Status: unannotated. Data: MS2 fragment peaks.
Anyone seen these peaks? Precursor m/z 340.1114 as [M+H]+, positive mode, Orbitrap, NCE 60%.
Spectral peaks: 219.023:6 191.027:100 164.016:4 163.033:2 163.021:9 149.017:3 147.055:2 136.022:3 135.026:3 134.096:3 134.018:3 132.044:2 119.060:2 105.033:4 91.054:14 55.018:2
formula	C18H17N3O2S
smiles	Cc1cc(C)cc(NC(=O)CSc2ccc(-c3ccco3)nn2)c1
